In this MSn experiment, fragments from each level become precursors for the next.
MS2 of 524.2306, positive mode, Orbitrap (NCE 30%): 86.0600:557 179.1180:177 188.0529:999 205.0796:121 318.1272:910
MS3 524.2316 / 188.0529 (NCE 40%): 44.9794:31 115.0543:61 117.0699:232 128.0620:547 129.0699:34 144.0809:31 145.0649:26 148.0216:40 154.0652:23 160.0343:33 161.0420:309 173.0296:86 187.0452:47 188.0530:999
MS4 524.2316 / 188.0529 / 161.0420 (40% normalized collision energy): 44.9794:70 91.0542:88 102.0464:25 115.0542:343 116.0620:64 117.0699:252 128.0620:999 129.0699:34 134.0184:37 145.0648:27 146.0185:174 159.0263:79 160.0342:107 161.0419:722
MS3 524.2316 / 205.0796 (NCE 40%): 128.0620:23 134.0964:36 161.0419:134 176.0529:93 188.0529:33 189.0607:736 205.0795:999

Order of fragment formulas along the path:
C27H34N5O4S+, minus C16H24N4O4 gives C11H10NS+, minus CHN gives C10H9S+
C27H34N5O4S+, minus C16H21N3O4 gives C11H13N2S+
Adduct: [M+H]+
Formula: C27H33N5O4S
Class: Carboxylic acids and derivatives / Amino acids, peptides, and analogues
Smiles: Cc1ncsc1-c1ccc(CNC(=O)C2CC(O)CN2C(=O)C(NC(=O)C2(C#N)CC2)C(C)(C)C)cc1
